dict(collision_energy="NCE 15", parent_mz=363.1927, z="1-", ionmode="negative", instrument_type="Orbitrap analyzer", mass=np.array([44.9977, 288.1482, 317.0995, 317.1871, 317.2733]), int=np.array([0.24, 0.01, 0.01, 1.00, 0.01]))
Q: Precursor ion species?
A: [M+HCOO]-
Q: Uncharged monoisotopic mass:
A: 318.1943
Q: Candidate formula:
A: C18H26N2O3
Q: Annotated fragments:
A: 317.1871 C18H25N2O3-
Q: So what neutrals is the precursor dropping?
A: CH2O2 (formic acid from the adduct) to 317.1871
Q: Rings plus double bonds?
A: 7
Q: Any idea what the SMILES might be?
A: CCCC(=O)N1CCC(C(=O)Nc2ccc(OCC)cc2)CC1
